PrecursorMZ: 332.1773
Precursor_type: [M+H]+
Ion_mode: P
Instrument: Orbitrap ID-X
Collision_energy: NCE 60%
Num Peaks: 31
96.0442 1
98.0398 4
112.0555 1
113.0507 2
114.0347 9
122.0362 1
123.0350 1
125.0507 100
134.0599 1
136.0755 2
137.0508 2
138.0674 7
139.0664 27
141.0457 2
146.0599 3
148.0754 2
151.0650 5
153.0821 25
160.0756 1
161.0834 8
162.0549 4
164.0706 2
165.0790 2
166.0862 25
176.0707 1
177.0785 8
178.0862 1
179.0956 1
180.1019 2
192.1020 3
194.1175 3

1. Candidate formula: C18H22FN3O2
2. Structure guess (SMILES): COc1cc(OC)cc(N2CCCN(c3cccc(F)n3)CC2)c1
